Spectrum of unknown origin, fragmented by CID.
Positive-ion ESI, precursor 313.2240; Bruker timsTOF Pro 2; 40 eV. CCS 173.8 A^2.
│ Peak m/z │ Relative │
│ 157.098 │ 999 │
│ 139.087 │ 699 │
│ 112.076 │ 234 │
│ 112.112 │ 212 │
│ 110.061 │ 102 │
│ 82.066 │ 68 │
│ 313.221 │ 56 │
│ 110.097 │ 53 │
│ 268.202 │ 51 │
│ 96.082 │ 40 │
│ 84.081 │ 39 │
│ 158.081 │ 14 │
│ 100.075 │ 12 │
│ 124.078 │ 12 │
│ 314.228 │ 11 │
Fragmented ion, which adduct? [M+H]+
Which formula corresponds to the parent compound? C15H28N4O3
Structure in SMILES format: CCN1CCC(NC(=O)CN2CCCC(O)(C(N)=O)C2)CC1
